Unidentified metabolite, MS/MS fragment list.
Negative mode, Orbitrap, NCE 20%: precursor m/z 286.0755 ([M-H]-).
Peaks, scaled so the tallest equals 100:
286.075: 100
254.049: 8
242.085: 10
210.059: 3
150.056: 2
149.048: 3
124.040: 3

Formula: C12H17NO5S
Groups: carboxylic acid, methoxy, aniline nitrogen, sulfonamide, benzene ring
Smiles: O=S(=O)(CC(C)OC)Nc1ccc(C(=O)O)c(C)c1
